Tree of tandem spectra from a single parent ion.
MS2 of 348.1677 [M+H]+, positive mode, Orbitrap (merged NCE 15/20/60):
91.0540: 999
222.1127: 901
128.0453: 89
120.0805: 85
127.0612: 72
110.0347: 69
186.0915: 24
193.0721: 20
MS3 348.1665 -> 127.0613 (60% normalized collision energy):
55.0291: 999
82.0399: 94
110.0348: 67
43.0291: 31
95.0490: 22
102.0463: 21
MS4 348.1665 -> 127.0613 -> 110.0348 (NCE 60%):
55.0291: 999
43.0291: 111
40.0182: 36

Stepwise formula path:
C16H22N5O4+ -(C12H15NO3)-> C4H7N4O+ -(H3N)-> C4H4N3O+
Determine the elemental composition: C16H21N5O4
Give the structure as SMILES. NC(=O)c1ncn(C2OC(CNCc3ccccc3)C(O)C2O)c1N
